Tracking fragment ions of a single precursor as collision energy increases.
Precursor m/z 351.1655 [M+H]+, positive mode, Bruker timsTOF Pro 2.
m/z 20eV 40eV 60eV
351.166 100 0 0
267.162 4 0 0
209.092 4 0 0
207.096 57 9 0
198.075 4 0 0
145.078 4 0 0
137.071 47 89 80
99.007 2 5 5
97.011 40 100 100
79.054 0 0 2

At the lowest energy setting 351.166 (C17H24FN4OS+) is the base peak; at the highest, 97.011 (C5H5S+) is.
{"formula": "C17H23FN4OS", "smiles": "Cc1nn(C)c(C)c1C(=O)NCC1CC(F)CN1Cc1cccs1"}
